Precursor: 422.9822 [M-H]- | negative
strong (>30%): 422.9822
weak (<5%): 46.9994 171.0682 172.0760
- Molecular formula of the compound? C17H14BrFN2O3S
- Proposed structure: Cc1noc(C)c1-c1ccc(S(=O)(=O)Nc2ccc(Br)cc2F)cc1
- Best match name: N-(4-BROMO-2-FLUOROPHENYL)-4-(3,5-DIMETHYL-1,2-OXAZOL-4-YL)BENZENE-1-SULFONAMIDE
- Instrument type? Orbitrap ID-X
- Energy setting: 20% (normalized)
